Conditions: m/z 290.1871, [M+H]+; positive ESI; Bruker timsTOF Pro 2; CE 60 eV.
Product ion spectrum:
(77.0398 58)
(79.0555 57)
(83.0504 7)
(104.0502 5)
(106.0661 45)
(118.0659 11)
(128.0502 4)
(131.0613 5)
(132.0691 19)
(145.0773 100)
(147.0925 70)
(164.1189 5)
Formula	C16H23N3O2
Smiles	Cc1ncc2c(n1)CCCC2NC(=O)CC1CCOCC1
